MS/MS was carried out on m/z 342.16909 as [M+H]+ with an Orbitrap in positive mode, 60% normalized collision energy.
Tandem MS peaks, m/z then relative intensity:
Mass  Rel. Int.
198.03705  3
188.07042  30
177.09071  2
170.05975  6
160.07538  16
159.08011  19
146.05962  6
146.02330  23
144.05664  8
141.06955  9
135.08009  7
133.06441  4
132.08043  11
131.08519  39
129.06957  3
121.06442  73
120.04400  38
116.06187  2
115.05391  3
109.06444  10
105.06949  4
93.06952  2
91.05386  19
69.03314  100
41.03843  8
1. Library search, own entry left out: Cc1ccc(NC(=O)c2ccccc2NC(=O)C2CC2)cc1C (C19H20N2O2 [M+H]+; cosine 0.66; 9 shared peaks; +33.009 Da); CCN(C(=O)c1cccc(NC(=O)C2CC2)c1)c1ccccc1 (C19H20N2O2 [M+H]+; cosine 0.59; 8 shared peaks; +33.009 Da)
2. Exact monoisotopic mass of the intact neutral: 341.1627
3. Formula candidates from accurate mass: C14H24N5O3P (+0.4 ppm), C15H23F4NO3 (+1.2 ppm), C21H24FNS (+1.4 ppm), C20H23NO4 (-2.6 ppm), C13H28FN3O2S2 (+3.3 ppm); 21 CHNOPSFCl formulas within 5 ppm
4. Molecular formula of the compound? C20H23NO4
5. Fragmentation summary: 131.08519 C10H11+, 121.06442 C8H9O+, 69.03314 C4H5O+
6. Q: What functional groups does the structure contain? ester; amide; benzene ring
7. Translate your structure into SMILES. CCOC(=O)c1ccccc1NC(=O)CCCOc1ccccc1C
